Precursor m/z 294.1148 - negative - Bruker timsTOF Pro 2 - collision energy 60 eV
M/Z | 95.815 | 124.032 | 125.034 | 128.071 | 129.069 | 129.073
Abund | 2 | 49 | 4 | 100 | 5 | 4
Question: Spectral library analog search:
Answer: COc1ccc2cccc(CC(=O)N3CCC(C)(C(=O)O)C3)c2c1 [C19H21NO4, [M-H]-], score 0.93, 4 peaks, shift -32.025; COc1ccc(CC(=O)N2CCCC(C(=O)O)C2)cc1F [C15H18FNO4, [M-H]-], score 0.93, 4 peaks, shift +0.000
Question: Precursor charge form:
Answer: [M-H]-
Question: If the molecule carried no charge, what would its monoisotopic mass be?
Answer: 295.1220
Question: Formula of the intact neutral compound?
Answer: C15H18FNO4
Question: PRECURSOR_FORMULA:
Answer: C15H17FNO4-
Question: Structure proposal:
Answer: COc1ccc(CC(=O)N2CCC(C)(C(=O)O)C2)cc1F
